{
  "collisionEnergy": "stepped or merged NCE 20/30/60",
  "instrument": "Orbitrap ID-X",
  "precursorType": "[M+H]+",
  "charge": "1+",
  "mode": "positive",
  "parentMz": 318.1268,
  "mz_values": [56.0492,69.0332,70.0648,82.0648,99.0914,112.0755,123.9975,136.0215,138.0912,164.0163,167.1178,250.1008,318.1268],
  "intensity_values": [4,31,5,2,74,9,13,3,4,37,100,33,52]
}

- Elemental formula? C16H19N3O2S
- Structural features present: amide; tertiary amine; piperazine; furan; thiazole
- Structure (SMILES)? O=C(C1CC1)N1CCN(Cc2nc(-c3ccco3)cs2)CC1
